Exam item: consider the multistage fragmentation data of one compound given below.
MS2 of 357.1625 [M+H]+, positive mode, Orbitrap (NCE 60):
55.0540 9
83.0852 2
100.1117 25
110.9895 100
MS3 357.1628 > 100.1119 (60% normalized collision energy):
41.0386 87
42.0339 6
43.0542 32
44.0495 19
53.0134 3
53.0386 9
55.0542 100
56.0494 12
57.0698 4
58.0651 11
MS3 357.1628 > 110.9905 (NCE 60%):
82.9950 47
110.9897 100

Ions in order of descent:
C20H25N2O2S+ -(C14H11NO2S)-> C6H14N+
C20H25N2O2S+ -(C15H22N2O)-> C5H3OS+
{"formula": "C20H24N2O2S", "smiles": "CC(C)C1CN(C(=O)C(Cc2ccccc2)NC(=O)c2cccs2)C1"}
